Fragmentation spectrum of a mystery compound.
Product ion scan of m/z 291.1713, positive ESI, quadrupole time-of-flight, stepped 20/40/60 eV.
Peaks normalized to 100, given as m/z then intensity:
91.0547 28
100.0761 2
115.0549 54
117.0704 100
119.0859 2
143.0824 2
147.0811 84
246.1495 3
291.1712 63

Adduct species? [M+H]+. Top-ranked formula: C16H22N2O3. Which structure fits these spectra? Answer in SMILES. CC1CN(Cc2cccc3c2CCOC3)CC(C(N)=O)O1.
